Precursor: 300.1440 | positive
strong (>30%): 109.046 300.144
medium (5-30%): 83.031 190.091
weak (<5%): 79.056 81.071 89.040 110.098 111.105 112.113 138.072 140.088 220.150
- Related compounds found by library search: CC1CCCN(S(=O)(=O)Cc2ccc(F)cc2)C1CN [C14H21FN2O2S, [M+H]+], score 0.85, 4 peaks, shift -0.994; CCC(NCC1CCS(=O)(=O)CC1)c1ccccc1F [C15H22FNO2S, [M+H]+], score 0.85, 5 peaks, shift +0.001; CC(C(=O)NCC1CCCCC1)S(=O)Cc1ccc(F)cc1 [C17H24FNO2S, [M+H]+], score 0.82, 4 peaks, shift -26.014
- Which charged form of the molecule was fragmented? [M+H]+
- Which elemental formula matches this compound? C15H22FNO2S
- Diagnostic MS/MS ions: 109.046 = fluorobenzyl
- SMILES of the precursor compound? CN(Cc1cccc(F)c1)C1CCCCC1S(C)(=O)=O
- Instrument: Bruker timsTOF Pro 2
- Energy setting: stepped 20/40/60 eV
- CCS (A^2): 164.3
